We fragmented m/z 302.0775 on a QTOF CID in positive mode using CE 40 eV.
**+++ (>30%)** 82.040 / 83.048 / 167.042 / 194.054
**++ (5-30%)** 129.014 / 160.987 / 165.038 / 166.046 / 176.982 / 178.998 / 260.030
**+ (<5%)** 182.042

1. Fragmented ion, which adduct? [M+H]+
2. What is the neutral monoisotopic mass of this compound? 301.0697
3. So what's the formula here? C12H13F2N3O2S
4. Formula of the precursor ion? C12H14F2N3O2S+
5. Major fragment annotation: 260.030 C9H8F2N3O2S+; 178.998 C6H5F2O2S+; 176.982 C6H3F2O2S+; 160.987 C6H3F2OS+; 82.040 C3H4N3+
6. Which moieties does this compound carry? sulfonamide, benzene ring, pyrazole, aryl fluoride
7. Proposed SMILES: CC(C)n1nccc1NS(=O)(=O)c1ccc(F)cc1F
